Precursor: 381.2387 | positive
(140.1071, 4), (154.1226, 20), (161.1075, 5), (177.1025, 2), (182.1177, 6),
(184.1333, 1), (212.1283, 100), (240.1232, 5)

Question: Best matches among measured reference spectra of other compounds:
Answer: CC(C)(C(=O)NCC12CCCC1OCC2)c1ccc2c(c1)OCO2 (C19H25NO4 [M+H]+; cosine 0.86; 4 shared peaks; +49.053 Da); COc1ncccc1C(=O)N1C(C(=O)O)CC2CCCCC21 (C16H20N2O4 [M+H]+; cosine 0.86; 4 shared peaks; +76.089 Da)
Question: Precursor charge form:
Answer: [M+H]+
Question: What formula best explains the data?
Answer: C20H32N2O5
Question: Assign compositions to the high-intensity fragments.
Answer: 212.1283 C11H18NO3+; 182.1177 C10H16NO2+; 154.1226 C9H16NO+
Question: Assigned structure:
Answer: CC1(C)CN(C(=O)COCC(=O)N2CC(C)(C)C3COCC32)C2COCC21
Question: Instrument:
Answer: Orbitrap ID-X
Question: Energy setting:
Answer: NCE 45
